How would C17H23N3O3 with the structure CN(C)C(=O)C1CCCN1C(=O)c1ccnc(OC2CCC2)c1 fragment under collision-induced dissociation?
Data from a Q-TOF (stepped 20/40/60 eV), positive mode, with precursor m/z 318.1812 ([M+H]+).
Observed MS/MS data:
Mass           intensity [%]  Annotation
318.1818       30             C17H24N3O3+
264.1346       13             C13H18N3O3+
245.1295       6              C14H17N2O2+
219.0770       61             C11H11N2O3+
191.0823       100            C10H11N2O2+
176.0710       3              C10H10NO2+
122.0246       82             C6H4NO2+
94.0295        21             C5H4NO+
